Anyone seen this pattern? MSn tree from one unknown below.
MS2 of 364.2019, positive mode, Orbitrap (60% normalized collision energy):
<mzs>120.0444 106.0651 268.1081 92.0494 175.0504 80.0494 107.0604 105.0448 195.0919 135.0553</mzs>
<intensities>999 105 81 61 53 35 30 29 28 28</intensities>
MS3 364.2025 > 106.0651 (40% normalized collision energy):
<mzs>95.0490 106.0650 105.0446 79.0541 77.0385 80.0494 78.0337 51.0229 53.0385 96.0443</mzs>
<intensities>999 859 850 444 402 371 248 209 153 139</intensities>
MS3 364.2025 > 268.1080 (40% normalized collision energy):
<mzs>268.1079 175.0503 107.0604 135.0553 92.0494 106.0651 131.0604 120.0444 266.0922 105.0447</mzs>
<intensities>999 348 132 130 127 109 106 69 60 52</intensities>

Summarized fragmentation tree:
C22H26N3O2+ -(C15H18N2O2)-> C7H8N+
C22H26N3O2+ -(C7H12)-> C15H14N3O2+
adduct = [M+H]+
formula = C22H25N3O2
smiles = O=C1C(c2cccnc2)N(CC2CCCCC2)C(=O)CN1c1ccccc1
name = 4-(CYCLOHEXYLMETHYL)-1-PHENYL-3-(PYRIDIN-3-YL)PIPERAZINE-2,5-DIONE
